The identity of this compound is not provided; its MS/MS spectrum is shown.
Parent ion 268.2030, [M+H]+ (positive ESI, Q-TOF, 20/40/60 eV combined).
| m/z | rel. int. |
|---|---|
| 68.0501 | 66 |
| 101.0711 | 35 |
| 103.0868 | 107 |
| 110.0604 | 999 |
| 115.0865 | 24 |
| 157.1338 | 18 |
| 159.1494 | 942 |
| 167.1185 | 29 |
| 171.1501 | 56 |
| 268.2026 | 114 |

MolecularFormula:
C14H25N3O2
Annotation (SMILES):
CCN(CC(=O)NC(C)(C)C)Cc1c(C)noc1C
